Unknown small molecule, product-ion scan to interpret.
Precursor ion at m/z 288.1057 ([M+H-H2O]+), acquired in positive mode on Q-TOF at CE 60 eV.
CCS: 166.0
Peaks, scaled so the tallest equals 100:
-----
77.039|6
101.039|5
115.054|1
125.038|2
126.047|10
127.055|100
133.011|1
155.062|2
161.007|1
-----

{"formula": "C16H19NO3S", "smiles": "O=S(=O)(NCC1CCCC1O)c1cccc2ccccc12"}
